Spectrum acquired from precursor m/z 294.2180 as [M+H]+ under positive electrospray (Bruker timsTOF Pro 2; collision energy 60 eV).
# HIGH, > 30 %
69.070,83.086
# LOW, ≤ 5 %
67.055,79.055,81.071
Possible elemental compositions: C16H27N3O2 (+1.4 ppm), C13H28FN3O3 (-2.5 ppm), C15H32ClNO2 (-4.9 ppm), C14H26F3N3 (+9.7 ppm); 8 CHNOPSFCl formulas within 10 ppm
What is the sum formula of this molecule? C16H27N3O2
Annotate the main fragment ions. 83.086 C6H11+, 81.071 C6H9+, 69.070 C5H9+, 67.055 C5H7+
2D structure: Cc1noc(C(C)N(C)C(=O)C2CC(C)CC(C)(C)C2)n1
